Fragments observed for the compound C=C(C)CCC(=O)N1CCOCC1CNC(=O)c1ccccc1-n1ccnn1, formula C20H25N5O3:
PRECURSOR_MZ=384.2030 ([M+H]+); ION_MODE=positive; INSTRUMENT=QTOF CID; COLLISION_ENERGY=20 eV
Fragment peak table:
(100.077, 4)
(127.088, 2)
(140.108, 2)
(144.045, 6)
(161.072, 3)
(195.150, 5)
(196.134, 53)
(237.161, 2)
(240.102, 3)
(242.130, 4)
(243.114, 3)
(260.140, 16)
(288.146, 16)
(356.197, 13)
(384.204, 100)
